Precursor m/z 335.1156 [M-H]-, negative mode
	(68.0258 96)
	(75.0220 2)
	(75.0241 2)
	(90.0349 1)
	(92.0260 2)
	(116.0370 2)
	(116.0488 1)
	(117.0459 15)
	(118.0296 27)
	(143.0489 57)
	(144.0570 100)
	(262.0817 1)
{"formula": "C18H16N4O3", "fragments": "144.0570 C8H6N3-, 118.0296 C7H4NO-, 68.0258 C2H2N3-", "smiles": "c1cc(NC(=O)c2ccc(-n3cncn3)cc2)ccc1C(=O)OCC", "instrument": "Bruker timsTOF Pro 2", "collision_energy": "60 eV", "ccs": "187.6"}
